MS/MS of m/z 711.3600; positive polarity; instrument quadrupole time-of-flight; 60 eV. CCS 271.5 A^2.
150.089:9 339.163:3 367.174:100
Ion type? [2M+Na]+. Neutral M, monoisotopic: 344.1848. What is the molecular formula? C18H24N4O3. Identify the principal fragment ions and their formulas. 367.174 C18H24N4NaO3+; 150.089 C7H13NNaO+. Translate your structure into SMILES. COc1ccc(-n2nnc(C(=O)N(C)C(C)C3CCCO3)c2C)cc1.
